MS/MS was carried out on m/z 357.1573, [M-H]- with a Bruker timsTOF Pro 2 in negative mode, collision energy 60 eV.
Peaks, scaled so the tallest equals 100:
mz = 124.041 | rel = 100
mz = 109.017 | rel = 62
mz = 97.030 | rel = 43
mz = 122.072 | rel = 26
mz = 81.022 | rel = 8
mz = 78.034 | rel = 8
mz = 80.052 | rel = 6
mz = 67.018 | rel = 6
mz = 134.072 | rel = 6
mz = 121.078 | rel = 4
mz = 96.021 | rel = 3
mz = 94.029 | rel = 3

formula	C18H22N4O4
smiles	Cc1cc(N2CCC(N(C)C(=O)c3ccc(C(=O)O)o3)CC2)nc(C)n1
